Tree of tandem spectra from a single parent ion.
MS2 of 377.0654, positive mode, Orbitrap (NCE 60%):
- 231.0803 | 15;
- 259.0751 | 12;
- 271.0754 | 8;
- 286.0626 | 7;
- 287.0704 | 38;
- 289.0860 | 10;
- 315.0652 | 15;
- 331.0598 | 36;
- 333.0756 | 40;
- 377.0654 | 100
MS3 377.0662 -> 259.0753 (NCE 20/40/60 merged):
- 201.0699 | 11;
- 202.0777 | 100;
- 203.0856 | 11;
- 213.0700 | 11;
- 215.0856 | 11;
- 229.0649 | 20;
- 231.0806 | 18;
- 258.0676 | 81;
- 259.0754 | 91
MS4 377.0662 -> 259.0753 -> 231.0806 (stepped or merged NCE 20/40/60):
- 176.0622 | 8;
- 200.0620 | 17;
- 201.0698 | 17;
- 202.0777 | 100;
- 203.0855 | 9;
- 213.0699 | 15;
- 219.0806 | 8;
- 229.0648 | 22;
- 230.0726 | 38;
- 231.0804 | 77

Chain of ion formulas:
C21H13O7+ -(C3H2O5)-> C18H11O2+ -(CO)-> C17H11O+
Q: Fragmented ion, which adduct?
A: [M+H]+
Q: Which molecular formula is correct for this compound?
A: C21H12O7
Q: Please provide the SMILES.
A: O=C(O)c1ccc2c(c1)C1(OC2=O)c2ccc(O)cc2Oc2cc(O)ccc21
Q: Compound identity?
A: 6-Carboxyfluorescein
